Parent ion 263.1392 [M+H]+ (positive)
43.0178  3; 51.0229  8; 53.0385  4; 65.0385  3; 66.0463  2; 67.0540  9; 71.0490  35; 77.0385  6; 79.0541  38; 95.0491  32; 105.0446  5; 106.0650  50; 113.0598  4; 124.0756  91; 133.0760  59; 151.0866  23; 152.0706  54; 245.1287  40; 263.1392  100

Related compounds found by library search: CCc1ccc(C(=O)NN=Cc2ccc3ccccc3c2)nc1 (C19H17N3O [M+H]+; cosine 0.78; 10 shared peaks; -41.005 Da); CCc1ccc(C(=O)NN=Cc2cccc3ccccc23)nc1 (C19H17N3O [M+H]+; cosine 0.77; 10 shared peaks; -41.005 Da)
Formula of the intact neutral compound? C14H18N2O3
Give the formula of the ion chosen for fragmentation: C14H19N2O3+
Major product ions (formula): 245.1287 C14H17N2O2+; 133.0760 C8H9N2+; 124.0756 C7H10NO+; 106.0650 C7H8N+; 79.0541 C6H7+
Substructure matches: carboxylic acid; amide; pyridine
SMILES: Cc1cc(C)nc(C(=O)NC2CC(CC(=O)O)C2)c1
Instrument: Orbitrap ID-X, MSn scans merged into one pseudo-MS2
Energy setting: merged NCE 20/30/40/60
